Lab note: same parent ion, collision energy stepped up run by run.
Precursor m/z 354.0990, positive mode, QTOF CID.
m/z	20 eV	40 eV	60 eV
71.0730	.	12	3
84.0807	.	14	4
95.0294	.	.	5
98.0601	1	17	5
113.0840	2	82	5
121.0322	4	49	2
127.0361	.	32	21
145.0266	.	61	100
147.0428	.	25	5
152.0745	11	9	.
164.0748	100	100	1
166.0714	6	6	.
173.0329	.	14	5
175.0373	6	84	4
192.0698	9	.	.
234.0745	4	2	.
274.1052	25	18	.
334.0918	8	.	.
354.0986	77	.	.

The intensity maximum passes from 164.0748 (C6H14NO2S+) at low energy to 145.0266 (C7H4F3+) at high energy.
adduct: [M+H]+
fragments: 274.1052 C13H15F3NO2+, 175.0373 C8H6F3O+, 164.0748 C6H14NO2S+, 152.0745 C5H14NO2S+, 147.0428 C7H6F3+, 145.0266 C7H4F3+, 121.0322 C4H9O2S+, 113.0840 C6H11NO+
formula: C14H18F3NO4S
smiles: CC(CS(C)(=O)=O)N(C)C(=O)COc1ccc(C(F)(F)F)cc1
